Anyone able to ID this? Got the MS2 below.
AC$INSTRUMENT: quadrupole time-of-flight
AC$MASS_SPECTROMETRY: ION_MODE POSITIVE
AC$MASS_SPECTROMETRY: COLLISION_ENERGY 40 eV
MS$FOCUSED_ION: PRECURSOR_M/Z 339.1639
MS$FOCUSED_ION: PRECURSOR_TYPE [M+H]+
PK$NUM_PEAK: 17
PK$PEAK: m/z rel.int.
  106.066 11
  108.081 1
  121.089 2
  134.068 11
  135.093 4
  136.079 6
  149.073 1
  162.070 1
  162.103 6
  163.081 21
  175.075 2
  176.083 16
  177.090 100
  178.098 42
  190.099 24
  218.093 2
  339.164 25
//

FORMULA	C16H20F2N4O2
SMILES	c12c(C)cc(C)nc1n(C)nc2OCC(=O)N(CC(F)F)C1CC1
NAME	N-cyclopropyl-N-(2,2-difluoroethyl)-2-({1,4,6-trimethyl-1H-pyrazolo[3,4-b]pyridin-3-yl}oxy)acetamide
